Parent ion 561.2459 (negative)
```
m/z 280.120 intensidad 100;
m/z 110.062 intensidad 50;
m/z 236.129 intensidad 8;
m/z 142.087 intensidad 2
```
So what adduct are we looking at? [2M-H]-. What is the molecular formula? C14H19NO5. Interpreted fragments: 280.120 C14H18NO5-; 236.129 C13H18NO3-; 110.062 C6H8NO-. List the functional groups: carboxylic acid, amide, furan. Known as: 2-methyl-5-{[3-(oxolan-2-yl)propanamido]methyl}furan-3-carboxylic acid. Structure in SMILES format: Cc1oc(CNC(=O)CCC2CCCO2)cc1C(=O)O. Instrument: Bruker timsTOF Pro 2. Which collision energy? 20/40/60 eV combined. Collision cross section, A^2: 234.2.
